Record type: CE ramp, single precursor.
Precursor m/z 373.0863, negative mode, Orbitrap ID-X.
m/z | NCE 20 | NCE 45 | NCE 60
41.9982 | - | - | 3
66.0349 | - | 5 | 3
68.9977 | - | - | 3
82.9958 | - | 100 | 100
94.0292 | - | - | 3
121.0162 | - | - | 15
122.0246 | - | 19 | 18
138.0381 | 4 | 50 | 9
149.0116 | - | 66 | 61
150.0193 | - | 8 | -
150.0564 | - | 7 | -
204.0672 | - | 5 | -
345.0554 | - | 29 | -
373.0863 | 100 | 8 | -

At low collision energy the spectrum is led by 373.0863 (C18H17N2O5S-); at high energy, 82.9958 (C4H3S-) takes over.
Q: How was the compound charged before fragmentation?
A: [M-H]-
Q: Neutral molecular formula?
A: C18H18N2O5S
Q: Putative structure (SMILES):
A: O=C(Nc1ccc2c(c1)OCCO2)C1COCC(=O)N1Cc1cccs1
